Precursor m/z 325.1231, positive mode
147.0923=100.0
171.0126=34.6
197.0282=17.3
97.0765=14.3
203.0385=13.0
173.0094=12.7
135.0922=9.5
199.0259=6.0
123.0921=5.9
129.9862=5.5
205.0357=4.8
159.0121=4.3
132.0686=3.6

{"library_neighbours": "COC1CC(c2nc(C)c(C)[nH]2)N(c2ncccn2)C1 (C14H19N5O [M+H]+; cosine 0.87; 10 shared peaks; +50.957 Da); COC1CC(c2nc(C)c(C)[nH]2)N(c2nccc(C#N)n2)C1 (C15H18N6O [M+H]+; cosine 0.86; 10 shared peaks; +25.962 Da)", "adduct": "[M+H]+", "neutral_mass": "324.1153", "candidate_formulas": "C14H25ClO4S (-1.2 ppm), C15H18ClFN4O (+1.6 ppm), C12H19ClF2N4O2 (-2.0 ppm), C13H17FN6OS (-3.2 ppm), C7H16F4N6O4 (-3.4 ppm); 58 CHNOPSFCl formulas within 10 ppm", "formula": "C15H18ClFN4O", "smiles": "COC1CC(c2nc(C)c(C)[nH]2)N(c2ncc(Cl)cc2F)C1", "instrument": "Bruker timsTOF Pro 2", "collision_energy": "40 eV", "ccs": "174.7"}
